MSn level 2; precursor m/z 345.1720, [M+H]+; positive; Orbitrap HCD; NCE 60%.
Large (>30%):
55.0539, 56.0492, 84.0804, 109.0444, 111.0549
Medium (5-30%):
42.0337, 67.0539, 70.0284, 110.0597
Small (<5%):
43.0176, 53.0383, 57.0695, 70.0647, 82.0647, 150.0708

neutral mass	344.1649
candidate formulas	C18H21FN4O2 (-0.4 ppm), C9H23F2N8O2P (-0.7 ppm), C10H23ClF2N8O (-1.2 ppm), C11H21FN10S (-2.4 ppm), C13H24F4N4S (-3.1 ppm); 28 CHNOPSFCl formulas within 5 ppm
formula	C18H21FN4O2
fragments	111.0549 C5H7N2O+; 84.0804 C5H10N+; 56.0492 C3H6N+
diagnostic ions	109.0444 = fluorobenzyl; 84.0804 = tetrahydropyridinium (piperidine type)
smiles	Cc1nccc(OC2CCN(C(=O)NCc3ccc(F)cc3)CC2)n1
